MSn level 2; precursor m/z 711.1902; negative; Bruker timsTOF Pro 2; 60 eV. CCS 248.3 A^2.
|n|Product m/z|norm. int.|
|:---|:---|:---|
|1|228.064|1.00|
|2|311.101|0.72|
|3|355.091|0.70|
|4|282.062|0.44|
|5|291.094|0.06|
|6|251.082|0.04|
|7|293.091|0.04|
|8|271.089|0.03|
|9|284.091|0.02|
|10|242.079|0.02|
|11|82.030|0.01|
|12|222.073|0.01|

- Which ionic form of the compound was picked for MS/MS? [2M-H]-
- Identify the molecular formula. C16H15F3N2O4
- Elemental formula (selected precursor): C32H29F6N4O8-
- Enter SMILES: O=C(NC1(C(=O)O)CC1)c1cc(N2CCCC2=O)cc(C(F)(F)F)c1
